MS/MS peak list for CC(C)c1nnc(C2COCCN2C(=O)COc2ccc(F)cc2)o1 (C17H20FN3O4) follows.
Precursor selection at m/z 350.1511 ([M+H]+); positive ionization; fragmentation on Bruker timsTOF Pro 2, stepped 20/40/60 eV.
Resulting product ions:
DOMINANT, > 30 %: 237.104, 125.040 [C7H6FO+], 95.030 [C6H4F+], 350.152 [C17H21FN3O4+], 238.088 [C12H13FNO3+] | INTERMEDIATE, 5–30 %: 97.046 [C6H6F+], 127.063 [C6H9NO2+], 98.061 [C5H8NO+], 86.061 [C4H8NO+], 113.072 [C5H9N2O+] | MINOR, ≤ 5 %: 77.040, 210.093 [C11H13FNO2+]
Collision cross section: 174.7
